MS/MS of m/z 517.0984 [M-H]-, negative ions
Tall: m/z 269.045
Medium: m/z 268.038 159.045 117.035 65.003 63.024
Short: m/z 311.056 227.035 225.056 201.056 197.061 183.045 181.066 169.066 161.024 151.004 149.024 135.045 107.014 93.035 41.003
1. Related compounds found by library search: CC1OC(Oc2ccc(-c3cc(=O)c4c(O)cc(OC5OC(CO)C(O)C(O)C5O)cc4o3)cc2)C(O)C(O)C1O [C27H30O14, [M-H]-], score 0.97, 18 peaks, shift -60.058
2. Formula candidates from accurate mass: C24H22O13 (-0.7 ppm), C32H17F3N2S (-1.5 ppm), C29H21ClF2N2OS (+4.9 ppm); 313 CHNOPSFCl formulas within 5 ppm
3. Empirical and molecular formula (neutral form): C24H22O13
4. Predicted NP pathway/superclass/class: Shikimates and Phenylpropanoids > Flavonoids > Flavones
5. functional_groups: carboxylic acid; ester; phenol; alcohol; glycoside; benzene ring
6. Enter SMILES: O=C(O)CC(=O)OCC1OC(Oc2cc(O)c3c(=O)cc(-c4ccc(O)cc4)oc3c2)C(O)C(O)C1O
7. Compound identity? 6''-Malonylcosmosiin
8. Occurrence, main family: Asteraceae
9. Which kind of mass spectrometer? Orbitrap ID-X, MSn scans merged into one pseudo-MS2
10. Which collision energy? merged NCE 15/20/40/60
